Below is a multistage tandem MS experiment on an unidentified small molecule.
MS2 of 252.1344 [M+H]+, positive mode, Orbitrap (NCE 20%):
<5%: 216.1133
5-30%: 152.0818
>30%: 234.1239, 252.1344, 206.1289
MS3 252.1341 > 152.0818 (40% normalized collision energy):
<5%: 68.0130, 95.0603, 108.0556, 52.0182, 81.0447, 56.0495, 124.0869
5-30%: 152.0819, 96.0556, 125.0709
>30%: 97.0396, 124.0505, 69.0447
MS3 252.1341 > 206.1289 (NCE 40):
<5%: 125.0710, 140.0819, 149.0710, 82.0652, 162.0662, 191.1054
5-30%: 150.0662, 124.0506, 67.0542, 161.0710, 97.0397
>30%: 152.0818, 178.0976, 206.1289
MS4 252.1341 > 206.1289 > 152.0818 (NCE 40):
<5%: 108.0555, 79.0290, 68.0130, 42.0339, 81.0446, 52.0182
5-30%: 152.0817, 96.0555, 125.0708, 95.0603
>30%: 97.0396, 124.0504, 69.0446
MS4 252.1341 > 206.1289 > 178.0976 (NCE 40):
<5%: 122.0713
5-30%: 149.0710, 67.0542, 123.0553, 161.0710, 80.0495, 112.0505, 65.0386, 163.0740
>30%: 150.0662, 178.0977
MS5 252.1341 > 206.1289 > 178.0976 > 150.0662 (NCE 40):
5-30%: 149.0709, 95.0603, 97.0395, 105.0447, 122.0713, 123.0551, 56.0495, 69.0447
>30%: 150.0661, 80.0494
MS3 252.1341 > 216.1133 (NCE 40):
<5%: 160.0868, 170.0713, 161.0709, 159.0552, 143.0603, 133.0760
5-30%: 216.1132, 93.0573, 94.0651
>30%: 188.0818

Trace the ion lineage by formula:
C12H18N3O3+ -(C5H8O2)-> C7H10N3O+
C12H18N3O3+ -(CH2O2)-> C11H16N3O+ -(C4H6)-> C7H10N3O+
C12H18N3O3+ -(CH2O2)-> C11H16N3O+ -(C2H4)-> C9H12N3O+ -(C2H4)-> C7H8N3O+
C12H18N3O3+ -(H4O2)-> C12H14N3O+
Q: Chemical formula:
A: C12H17N3O3
Q: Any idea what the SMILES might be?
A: CCn1ccnc(N2CCC(C(=O)O)CC2)c1=O
